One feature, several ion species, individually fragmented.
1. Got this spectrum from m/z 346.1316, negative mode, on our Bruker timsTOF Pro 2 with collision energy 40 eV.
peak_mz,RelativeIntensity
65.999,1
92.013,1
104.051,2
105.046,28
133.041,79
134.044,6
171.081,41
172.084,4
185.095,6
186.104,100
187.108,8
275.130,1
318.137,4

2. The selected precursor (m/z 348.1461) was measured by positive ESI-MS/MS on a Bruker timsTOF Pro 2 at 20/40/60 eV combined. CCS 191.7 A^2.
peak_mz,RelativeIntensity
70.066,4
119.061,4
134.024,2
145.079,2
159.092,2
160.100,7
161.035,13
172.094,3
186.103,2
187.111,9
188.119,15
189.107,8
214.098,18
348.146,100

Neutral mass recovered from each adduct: 347.1389 from 346.1316 as [M-H]-, 347.1388 from 348.1461 as [M+H]+.
Give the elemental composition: C19H17N5O2. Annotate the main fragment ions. from the [M-H]- precursor, 318.137 C18H16N5O-; 186.104 C11H12N3-; 133.041 C7H5N2O-; 105.046 C6H5N2-. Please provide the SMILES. Cc1c(C)ncn1-c1ccc(NC(=O)c2cn[nH]c2-c2ccco2)cc1. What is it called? N-[4-(4,5-dimethyl-1H-imidazol-1-yl)phenyl]-5-(furan-2-yl)-1H-pyrazole-4-carboxamide.
